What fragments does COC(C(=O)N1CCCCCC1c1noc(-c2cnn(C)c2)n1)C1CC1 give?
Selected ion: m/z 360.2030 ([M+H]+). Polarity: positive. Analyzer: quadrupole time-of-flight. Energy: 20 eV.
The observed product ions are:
large, 30-100%	328.177 [C17H22N5O2+] 109.040 [C5H5N2O+]
medium, 5-30%	274.131 [C13H16N5O2+] 203.119
small, 0-5%	360.203 [C18H26N5O3+] 300.183 [C16H22N5O+] 248.151 [C12H18N5O+] 231.088 [C11H11N4O2+] 151.088 [C8H11N2O+] 135.093 [C8H11N2+] 98.097 [C6H12N+] 85.065 [C5H9O+]
